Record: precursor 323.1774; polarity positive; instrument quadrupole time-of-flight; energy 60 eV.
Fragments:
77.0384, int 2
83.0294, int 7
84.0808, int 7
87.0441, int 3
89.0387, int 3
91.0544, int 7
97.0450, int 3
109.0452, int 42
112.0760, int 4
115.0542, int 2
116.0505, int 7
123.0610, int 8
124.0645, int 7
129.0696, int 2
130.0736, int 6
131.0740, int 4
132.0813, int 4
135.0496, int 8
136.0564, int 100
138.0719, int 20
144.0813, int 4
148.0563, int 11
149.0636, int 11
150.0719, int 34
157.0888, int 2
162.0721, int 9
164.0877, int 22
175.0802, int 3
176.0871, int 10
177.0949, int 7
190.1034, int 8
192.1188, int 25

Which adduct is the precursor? [M+H]+
What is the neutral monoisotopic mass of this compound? 322.1693
Determine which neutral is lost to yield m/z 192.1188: C5H9NO3
Are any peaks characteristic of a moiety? 109.0452 = fluorobenzyl
What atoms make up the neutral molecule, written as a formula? C17H23FN2O3
Annotated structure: C1CCN(c2cc(C)ccc2F)CC1NC(=O)C1COCCO1
